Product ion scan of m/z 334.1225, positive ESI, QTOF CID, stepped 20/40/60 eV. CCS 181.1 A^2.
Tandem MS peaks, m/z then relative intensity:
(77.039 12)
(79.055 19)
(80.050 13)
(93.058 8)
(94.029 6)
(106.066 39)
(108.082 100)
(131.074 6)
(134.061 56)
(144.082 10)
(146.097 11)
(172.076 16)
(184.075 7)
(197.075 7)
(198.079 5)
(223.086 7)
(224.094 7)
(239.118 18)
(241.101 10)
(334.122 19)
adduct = [M+H]+
formula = C16H19N3O3S
smiles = CNS(=O)(=O)c1ccc(C)c(NC(=O)c2cccn2C2CC2)c1
